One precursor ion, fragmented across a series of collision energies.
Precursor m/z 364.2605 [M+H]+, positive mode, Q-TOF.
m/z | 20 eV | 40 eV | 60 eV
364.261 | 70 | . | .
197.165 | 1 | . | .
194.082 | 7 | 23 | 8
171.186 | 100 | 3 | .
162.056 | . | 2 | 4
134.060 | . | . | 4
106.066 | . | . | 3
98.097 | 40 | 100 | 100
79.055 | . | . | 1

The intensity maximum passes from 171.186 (C10H23N2+) at low energy to 98.097 (C6H12N+) at high energy.
1. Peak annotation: 194.082 C10H12NO3+; 171.186 C10H23N2+; 98.097 C6H12N+
2. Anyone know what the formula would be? C20H33N3O3
3. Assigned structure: CCc1[nH]c(C(=O)N2CCC(CN(C)C(C)C)CC2)c(C)c1C(=O)OC
